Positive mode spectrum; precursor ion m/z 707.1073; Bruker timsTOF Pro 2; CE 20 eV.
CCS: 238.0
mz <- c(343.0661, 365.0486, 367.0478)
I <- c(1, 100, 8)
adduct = [2M+Na]+
neutral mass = 342.0587
formula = C16H11FN4O2S
